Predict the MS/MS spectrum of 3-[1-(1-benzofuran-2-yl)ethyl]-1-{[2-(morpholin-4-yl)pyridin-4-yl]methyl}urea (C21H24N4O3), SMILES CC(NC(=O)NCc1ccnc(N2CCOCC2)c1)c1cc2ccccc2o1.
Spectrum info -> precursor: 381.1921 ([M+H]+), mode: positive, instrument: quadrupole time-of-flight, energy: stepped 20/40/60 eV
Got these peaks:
381.193 (100, C21H25N4O3+), 220.108 (60, C11H14N3O2+), 176.083 (42, C9H10N3O+), 145.066 (38, C10H9O+), 192.114 (14, C10H14N3O+), 134.085 (13, C8H10N2+), 117.070 (9, C9H9+), 148.088 (7, C8H10N3+), 115.055 (5, C9H7+), 133.041 (4, C7H5N2O+), 194.129 (3, C10H16N3O+), 121.077 (3, C7H9N2+)
Ion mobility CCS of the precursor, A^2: 188.2
